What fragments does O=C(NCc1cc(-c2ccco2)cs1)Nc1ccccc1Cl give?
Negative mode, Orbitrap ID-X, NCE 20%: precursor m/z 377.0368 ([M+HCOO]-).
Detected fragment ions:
strong (>30%): 126.0109 [C6H5ClN-] 331.0305 [C16H12ClN2O2S-]
medium (5-30%): 44.9977 204.0115 [C10H6NO2S-]
